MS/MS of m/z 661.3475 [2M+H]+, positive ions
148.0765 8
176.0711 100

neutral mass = 330.1692
formula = C17H22N4O3
fragments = 176.0711 C10H10NO2+, 148.0765 C9H10NO+
rdbe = 9
smiles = CCC(=O)Nc1cccc(C(=O)NC(c2nc(C)no2)C(C)C)c1
instrument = Bruker timsTOF Pro 2
collision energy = 60 eV
ccs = 241.0
